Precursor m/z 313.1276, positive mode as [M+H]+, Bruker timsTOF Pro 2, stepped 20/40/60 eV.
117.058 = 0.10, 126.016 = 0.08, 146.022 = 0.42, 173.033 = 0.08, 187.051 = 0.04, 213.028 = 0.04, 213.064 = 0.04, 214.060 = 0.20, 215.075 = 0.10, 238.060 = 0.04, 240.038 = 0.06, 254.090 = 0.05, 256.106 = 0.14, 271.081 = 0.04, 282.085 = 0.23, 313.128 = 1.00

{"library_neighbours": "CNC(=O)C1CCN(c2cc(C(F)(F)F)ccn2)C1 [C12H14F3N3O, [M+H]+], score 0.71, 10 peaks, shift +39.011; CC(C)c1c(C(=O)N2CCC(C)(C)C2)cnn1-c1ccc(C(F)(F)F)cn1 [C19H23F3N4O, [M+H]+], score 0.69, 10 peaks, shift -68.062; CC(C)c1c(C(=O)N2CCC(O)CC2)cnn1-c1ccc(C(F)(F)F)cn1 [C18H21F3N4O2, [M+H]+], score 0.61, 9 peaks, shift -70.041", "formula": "C14H15F3N4O", "fragments": "282.085 C13H11F3N3O+; 256.106 C12H13F3N3+; 240.038 C10H5F3N3O+; 214.060 C9H7F3N3+; 146.022 C6H3F3N+", "smiles": "c1nn(-c2ccc(C(F)(F)F)cn2)c(C(C)C)c1C(=O)NC"}
